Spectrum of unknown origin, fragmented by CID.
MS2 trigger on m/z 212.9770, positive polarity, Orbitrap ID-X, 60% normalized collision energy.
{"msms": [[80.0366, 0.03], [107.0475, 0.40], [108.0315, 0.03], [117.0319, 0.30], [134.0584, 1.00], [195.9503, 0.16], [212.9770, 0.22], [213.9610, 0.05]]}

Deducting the [M+H]+ adduct from the precursor gives 212.9770 - 1.0073 = 211.9697 Da.
Allowing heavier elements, C6H5BrN4 fits at -0.2 ppm (RDBE 6).
Top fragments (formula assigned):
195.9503 C6H3BrN3+, loss of ammonia (H3N)
134.0584 C6H6N4+, loss of a bromine radical (Br)
117.0319 C6H3N3+, loss of BrH3N
Fragmentation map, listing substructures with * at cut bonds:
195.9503 *c1[nH]cnc2ncc(Br)c1-2
134.0584 *c1cnc2nc[nH]c(N)c1-2
117.0319 *c1cnc2nc[nH]c(*)c1-2
Based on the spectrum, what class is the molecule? Pyrrolopyrimidines
In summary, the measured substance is c1(N)[nH]cnc2ncc(Br)c1-2, of composition C6H5BrN4.
